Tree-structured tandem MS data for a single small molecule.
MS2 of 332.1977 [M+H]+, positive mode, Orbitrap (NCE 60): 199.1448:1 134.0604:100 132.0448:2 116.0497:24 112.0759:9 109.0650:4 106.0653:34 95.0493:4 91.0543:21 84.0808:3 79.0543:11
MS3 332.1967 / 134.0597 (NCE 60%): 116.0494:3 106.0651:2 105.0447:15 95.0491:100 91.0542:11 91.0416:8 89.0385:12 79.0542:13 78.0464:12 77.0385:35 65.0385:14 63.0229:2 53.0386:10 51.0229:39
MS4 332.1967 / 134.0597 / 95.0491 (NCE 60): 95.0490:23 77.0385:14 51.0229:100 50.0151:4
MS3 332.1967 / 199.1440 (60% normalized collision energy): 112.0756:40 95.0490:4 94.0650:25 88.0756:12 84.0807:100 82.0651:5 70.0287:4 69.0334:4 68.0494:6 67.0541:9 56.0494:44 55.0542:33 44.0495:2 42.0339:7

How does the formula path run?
C18H26N3O3+, minus C10H18N2O2 gives C8H8NO+, minus C2HN gives C6H7O+
C18H26N3O3+, minus C8H7NO gives C10H19N2O2+
FORMULA: C18H25N3O3
SMILES: CNc1ccccc1C(=O)N1CCC(C(=O)N2CCOCC2)CC1
